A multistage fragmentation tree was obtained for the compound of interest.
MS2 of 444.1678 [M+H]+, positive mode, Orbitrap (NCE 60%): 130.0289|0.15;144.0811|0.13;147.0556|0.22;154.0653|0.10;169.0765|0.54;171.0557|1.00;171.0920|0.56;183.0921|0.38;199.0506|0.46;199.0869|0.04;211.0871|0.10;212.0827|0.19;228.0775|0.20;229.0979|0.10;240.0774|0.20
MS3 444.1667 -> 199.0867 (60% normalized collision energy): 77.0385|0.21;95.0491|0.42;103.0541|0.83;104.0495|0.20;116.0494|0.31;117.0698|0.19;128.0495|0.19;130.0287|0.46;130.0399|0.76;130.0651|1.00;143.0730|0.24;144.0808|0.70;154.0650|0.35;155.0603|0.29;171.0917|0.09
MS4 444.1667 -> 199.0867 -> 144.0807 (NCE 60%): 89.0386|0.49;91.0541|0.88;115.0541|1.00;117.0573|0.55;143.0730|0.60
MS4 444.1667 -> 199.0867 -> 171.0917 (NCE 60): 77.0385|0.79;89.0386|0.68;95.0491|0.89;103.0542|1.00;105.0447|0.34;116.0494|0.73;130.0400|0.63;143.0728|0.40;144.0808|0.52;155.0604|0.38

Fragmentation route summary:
C24H22N5O4+ -(C12H11N3O3)-> C12H11N2O+ -(C2HNO)-> C10H10N+
C24H22N5O4+ -(C12H11N3O3)-> C12H11N2O+ -(CO)-> C11H11N2+
Question: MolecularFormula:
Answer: C24H21N5O4
Question: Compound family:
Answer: Diazanaphthalenes / Benzodiazines
Question: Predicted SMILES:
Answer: CC1NC2N(C1=O)c1ccccc1C21CC2C(=O)N(C)C(O1)c1nc3ccccc3c(=O)n12
Question: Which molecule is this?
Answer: Cottoquinazoline F
Question: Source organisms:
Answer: Aspergillus fischeri
